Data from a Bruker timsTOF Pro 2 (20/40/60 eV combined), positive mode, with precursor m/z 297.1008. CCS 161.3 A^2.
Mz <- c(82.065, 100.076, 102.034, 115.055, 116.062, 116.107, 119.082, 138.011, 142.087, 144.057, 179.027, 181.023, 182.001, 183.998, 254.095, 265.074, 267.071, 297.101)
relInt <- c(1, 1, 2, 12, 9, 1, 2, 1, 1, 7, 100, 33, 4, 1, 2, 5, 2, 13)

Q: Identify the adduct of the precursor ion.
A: [M+H]+
Q: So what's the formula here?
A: C14H17ClN2O3
Q: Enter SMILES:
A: COCCN1C(=O)NC2CC1(C)Oc1c(Cl)cccc12
Q: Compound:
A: 6-chloro-10-(2-methoxyethyl)-9-methyl-8-oxa-10,12-diazatricyclo[7.3.1.0,2,7]trideca-2,4,6-trien-11-one
